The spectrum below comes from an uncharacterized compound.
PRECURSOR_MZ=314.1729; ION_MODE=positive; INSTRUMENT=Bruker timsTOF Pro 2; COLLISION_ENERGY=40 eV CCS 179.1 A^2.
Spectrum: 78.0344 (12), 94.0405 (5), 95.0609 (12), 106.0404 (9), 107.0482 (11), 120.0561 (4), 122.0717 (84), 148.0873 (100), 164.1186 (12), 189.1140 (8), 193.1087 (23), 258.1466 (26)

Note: [M+H]+ assumed; M = 314.1729 - 1.0073 = 313.1656 Da.
Elemental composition C15H19N7O (+1.6 ppm, RDBE 10), picked from 28 formulas within 10 ppm.
Here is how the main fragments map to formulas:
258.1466 C12H16N7+, loss of C3H4O
193.1087 C9H13N4O+, loss of C6H7N3
189.1140 C10H13N4+, loss of C5H7N3O
148.0873 C8H10N3+, loss of C7H10N4O
122.0717 C6H8N3+, loss of C9H12N4O
120.0561 C6H6N3+, loss of C9H14N4O
106.0404 C5H4N3+, loss of C10H16N4O
94.0405 C4H4N3+, loss of C11H16N4O
78.0344 C5H4N+, loss of C10H16N6O
Possible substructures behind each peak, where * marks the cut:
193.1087 *NC(=O)c1ccnc(N2CCCC2)n1
148.0873 *c1ccnc(N2CCCC2)n1
122.0717 *C1(c2nnc[nH]2)CCC1
120.0561 *C1(c2nnc[nH]2)CCC1
Best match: O=C(NC1(c2nnc[nH]2)CCC1)c1ccnc(N2CCCC2)n1 [C15H19N7O]
